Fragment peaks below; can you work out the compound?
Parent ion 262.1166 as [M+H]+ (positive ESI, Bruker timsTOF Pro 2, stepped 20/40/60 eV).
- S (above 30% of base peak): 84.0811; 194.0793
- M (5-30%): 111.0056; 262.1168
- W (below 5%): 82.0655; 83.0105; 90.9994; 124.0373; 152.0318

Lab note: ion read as [M+H]+, so M = 262.1166 - 1.0073 = 261.1093 Da.
Candidates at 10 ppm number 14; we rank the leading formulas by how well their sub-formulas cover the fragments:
C11H14F3N3O +1.6 ppm, 100%
C13H15N3O3 -7.7 ppm, 99%
C9H19N5S2 +4.4 ppm, 96%
C14H13F2N3 +6.0 ppm, 95%
C9H11N9O +2.6 ppm, 93%
Although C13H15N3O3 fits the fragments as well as C11H14F3N3O does, the formula is C11H14F3N3O (+1.6 ppm, RDBE 5).
Consistent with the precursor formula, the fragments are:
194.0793 C8H11F3NO+, loss of C3H4N2
124.0373 C4H5F3N+, loss of C7H10N2O
111.0056 C3H2F3O+, loss of C8H13N3
84.0811 C5H10N+, loss of C6H5F3N2O
83.0105 C2H2F3+, loss of C9H13N3O
Substructure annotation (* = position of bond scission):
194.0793 *CC1CCCN1C(=O)CC(F)(F)F
111.0056 *C(=O)CC(F)(F)F
84.0811 *CC1CCCN1*
83.0105 *CC(F)(F)F
Identified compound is 3,3,3-trifluoro-1-{2-[(1H-pyrazol-1-yl)methyl]pyrrolidin-1-yl}propan-1-one; C11H14F3N3O; O=C(CC(F)(F)F)N1CCCC1Cn1cccn1
